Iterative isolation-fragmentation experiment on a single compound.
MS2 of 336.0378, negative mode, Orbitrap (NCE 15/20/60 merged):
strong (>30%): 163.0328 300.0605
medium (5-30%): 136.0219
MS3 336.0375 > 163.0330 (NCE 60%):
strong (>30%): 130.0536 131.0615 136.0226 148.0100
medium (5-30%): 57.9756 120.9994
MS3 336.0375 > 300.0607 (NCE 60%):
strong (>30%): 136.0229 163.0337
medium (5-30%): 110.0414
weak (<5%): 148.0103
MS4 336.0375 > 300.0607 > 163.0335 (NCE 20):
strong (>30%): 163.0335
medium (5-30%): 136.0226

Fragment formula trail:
C15H12ClFN3OS- -(ClH)-> C15H11FN3OS- -(C7H4FNO)-> C8H7N2S-
Question: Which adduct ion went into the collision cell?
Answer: [M+Cl]-
Question: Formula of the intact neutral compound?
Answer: C15H12FN3OS
Question: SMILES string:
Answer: Cc1ccc2nc(NC(=O)Nc3ccc(F)cc3)sc2c1
